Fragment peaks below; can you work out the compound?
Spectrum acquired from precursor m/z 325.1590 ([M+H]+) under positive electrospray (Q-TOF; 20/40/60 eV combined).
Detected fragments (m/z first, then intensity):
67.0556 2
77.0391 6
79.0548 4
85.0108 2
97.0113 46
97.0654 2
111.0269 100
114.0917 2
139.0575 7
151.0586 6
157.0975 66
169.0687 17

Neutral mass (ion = [M+H]+): 325.1590 - 1.0073 = 324.1517 Da.
There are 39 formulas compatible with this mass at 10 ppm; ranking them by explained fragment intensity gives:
C16H24N2O3S +3.0 ppm, 99%
C10H25N6O2PS +6.1 ppm, 99%
C9H21FN8O2S +7.7 ppm, 99%
C11H22F2N6OS -8.2 ppm, 99%
Tie-break: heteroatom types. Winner C16H24N2O3S (+3.0 ppm, RDBE 6); runner-up C10H25N6O2PS needs more element kinds.
Main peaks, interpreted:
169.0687 C9H13OS+, loss of C7H12N2O2
157.0975 C7H13N2O2+, loss of C9H12OS
151.0586 C9H11S+, loss of C7H14N2O3
139.0575 C8H11S+, loss of C8H14N2O3
97.0113 C5H5S+, loss of C11H20N2O3
79.0548 C6H7+, loss of C10H18N2O3S
77.0391 C6H5+, loss of C10H20N2O3S
Answer: C16H24N2O3S, CC(C)(CO)C(NC(=O)NC1CC2CCC1O2)c1cccs1
